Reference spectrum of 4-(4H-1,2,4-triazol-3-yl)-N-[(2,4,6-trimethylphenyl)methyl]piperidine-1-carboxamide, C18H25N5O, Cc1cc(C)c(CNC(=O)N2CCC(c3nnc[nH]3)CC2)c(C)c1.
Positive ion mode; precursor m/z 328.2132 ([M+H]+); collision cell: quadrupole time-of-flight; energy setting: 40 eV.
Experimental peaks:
105.071:56 133.102:999 136.088:72 151.100:22 153.115:44 179.094:103
Ion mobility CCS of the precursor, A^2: 177.8
